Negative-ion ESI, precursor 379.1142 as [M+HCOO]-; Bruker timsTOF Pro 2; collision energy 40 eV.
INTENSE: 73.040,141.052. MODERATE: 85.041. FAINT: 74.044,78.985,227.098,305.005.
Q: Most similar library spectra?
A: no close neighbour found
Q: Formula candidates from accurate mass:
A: C14H20F2N2O3S (-0.8 ppm), C12H17F3N6S (-8.2 ppm), C22H19FS (-9.4 ppm); 78 CHNOPSFCl formulas within 10 ppm
Q: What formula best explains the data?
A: C14H20F2N2O3S
Q: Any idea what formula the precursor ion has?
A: C15H21F2N2O5S-
Q: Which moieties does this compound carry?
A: sulfone, urea, benzene ring, aryl fluoride
Q: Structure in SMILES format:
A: CC(CNC(=O)N(C)CCS(C)(=O)=O)c1ccc(F)c(F)c1
